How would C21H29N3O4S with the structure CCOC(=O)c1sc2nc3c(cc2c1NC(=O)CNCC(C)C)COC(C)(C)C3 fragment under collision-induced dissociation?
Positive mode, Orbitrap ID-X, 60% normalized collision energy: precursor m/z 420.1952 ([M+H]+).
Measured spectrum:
strong (>30%): 57.0698 [C4H9+] 86.0963 [C5H12N+] 203.0274 [C10H7N2OS+] 221.0380 [C10H9N2O2S+] 249.0690 [C12H13N2O2S+]
medium (5-30%): 44.0495 [C2H6N+] 175.0326 [C9H7N2S+] 177.0481 [C9H9N2S+]
weak (<5%): 231.0222 [C11H7N2O2S+] 261.0689 [C13H13N2O2S+] 307.1110 [C15H19N2O3S+]
